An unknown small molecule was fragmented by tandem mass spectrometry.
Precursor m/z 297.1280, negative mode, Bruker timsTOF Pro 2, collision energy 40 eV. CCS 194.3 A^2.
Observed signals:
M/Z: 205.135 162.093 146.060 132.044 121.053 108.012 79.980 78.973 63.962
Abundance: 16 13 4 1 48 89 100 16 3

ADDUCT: [M-H]-
FORMULA: C14H22N2O3S
SMILES: CCS(=O)(=O)NCCN1CC(C)Oc2ccc(C)cc21
